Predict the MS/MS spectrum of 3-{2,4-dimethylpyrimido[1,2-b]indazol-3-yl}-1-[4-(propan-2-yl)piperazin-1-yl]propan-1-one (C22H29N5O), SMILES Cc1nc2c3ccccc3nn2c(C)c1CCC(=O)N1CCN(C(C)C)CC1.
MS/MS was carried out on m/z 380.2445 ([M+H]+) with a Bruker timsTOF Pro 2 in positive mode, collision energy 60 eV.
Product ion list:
{mz[87.0921]=175 (C4H11N2+) | mz[119.0607]=75 (C7H7N2+) | mz[158.0715]=94 | mz[167.0728]=92 | mz[181.0874]=73 | mz[195.0806]=72 | mz[197.0946]=66 | mz[210.1030]=999 (C13H12N3+) | mz[224.1181]=141 (C14H14N3+) | mz[252.1129]=113 (C15H14N3O+)}
